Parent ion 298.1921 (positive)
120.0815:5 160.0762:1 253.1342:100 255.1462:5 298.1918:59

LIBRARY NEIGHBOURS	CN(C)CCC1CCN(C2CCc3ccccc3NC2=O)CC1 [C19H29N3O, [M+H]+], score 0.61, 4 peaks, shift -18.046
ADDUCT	[M+H]+
CANDIDATE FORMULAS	C18H23N3O (+2.4 ppm), C16H28NO2P (-3.2 ppm), C17H28ClNO (-3.8 ppm), C10H27N5O3S (+4.6 ppm); 15 CHNOPSFCl formulas within 10 ppm
FORMULA	C18H23N3O
PRECURSOR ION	C18H24N3O+
FRAGMENTS	253.1342 C16H17N2O+, 120.0815 C8H10N+
RDBE	9
SMILES	Cc1ccc(CN(C)C)cc1NC(=O)CCc1ccncc1
INSTRUMENT	Bruker timsTOF Pro 2
COLLISION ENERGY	20 eV
CCS	165.1
